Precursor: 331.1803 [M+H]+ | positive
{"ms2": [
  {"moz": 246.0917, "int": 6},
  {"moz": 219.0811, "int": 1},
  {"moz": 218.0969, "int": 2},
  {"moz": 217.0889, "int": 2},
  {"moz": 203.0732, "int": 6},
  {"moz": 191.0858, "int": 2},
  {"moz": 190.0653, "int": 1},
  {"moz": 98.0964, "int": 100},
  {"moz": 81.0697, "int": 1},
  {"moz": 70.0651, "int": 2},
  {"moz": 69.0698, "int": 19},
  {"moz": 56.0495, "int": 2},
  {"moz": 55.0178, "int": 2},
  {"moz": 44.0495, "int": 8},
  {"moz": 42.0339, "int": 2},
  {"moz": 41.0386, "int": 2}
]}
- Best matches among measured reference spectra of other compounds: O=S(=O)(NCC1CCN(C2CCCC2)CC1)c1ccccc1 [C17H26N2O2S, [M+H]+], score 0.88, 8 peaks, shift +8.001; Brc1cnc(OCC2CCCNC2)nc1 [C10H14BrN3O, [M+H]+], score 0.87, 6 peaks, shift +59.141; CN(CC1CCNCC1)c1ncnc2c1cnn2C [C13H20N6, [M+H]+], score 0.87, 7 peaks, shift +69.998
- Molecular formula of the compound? C22H22N2O
- Main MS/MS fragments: 246.0917 C17H12NO+; 203.0732 C15H9N+; 98.0964 C6H12N+; 69.0698 C5H9+; 44.0495 C2H6N+
- Structure, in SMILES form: CC1CCCN1CCc1cc2cc(-c3ccc(C#N)cc3)ccc2o1
- Instrument: Orbitrap ID-X
- Energy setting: 60% (normalized)
